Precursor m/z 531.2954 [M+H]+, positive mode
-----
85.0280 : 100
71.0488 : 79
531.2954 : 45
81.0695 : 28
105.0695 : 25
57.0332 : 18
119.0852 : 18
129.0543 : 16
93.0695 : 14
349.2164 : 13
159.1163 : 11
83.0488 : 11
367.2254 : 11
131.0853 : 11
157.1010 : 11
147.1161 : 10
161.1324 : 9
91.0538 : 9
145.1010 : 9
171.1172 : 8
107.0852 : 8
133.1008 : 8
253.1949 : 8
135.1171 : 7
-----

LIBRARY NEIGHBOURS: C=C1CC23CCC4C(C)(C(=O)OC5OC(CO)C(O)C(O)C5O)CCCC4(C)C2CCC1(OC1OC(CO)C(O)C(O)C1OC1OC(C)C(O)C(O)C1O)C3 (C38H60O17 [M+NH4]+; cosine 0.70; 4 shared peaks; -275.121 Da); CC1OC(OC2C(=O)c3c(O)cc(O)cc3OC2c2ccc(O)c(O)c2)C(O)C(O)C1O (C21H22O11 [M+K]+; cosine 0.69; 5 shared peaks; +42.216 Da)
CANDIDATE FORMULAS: C30H42O8 (+0.3 ppm), C23H48ClN2O7P (-1.2 ppm), C22H47ClN4O6S (-4.5 ppm); 109 CHNOPSFCl formulas within 5 ppm
FORMULA: C30H42O8
RDBE: 10
CLASS: Steroid lactones
SMILES: CC1OC(OC2C=C3CCC4C(CCC5(C)C(c6ccc(=O)oc6)CCC45O)C3(C)CC2)C(O)C(O)C1O
NAME: proscillaridin
INSTRUMENT: Orbitrap ID-X
COLLISION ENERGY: NCE 20/45/60 merged
